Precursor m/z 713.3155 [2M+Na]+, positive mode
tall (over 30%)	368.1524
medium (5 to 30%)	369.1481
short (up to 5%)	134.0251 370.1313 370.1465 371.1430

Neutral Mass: 345.1623
Formula: C17H23N5OS
Precursor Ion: C34H46N10NaO2S2+
Instrument: Bruker timsTOF Pro 2
Collision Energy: 20 eV
Ccs: 265.6
